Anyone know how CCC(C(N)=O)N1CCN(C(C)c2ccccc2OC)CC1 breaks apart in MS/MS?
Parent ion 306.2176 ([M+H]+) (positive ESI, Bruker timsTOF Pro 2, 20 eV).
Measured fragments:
# S 30-100%
135.081 [C9H11O+]
# M 5-30%
127.124 [C7H15N2+], 172.145 [C8H18N3O+], 306.218 [C17H28N3O2+]
# W 0-5%
105.071 [C8H9+]
Ion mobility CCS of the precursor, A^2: 172.5
